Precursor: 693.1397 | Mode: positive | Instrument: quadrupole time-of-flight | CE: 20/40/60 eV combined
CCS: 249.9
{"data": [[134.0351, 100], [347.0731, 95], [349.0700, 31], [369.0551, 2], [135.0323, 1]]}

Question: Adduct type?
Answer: [2M+H]+
Question: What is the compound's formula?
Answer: C16H15ClN4OS
Question: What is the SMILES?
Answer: CC1CSc2ccc(Cl)cc2N(C(=O)c2cnn(C)c2C#N)C1
